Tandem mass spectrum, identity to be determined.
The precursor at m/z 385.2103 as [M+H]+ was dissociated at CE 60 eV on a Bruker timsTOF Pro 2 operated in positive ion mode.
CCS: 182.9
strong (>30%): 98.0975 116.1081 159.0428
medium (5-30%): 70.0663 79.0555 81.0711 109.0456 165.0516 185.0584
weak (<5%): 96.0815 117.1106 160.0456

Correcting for [M+H]+, the parent compound comes out at 385.2103 - 1.0073 = 384.2030 Da.
Mass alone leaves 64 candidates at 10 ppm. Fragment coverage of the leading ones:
C15H25FN8O3 -0.9 ppm, 99%
C20H27F3N2O2 +1.5 ppm, 99%
C17H28F4N2O3 -1.5 ppm, 99%
The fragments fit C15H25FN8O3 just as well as C20H27F3N2O2, but the true formula is C20H27F3N2O2 (+1.5 ppm, RDBE 7).
Explained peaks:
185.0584 C10H8F3+, loss of C10H20N2O2
159.0428 C8H6F3+, loss of C12H22N2O2
116.1081 C6H14NO+, loss of C14H14F3NO
98.0975 C6H12N+, loss of C14H16F3NO2
96.0815 C6H10N+, loss of C14H18F3NO2
81.0711 C6H9+, loss of C14H19F3N2O2
70.0663 C4H8N+, loss of C16H20F3NO2
Each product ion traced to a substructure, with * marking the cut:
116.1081 *N1CCCC(CO)C1
81.0711 *CC1(*)CCCC1
Hence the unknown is O=C(NCC1(c2cccc(C(F)(F)F)c2)CCCC1)N1CCCC(CO)C1, corresponding to C20H27F3N2O2.
Because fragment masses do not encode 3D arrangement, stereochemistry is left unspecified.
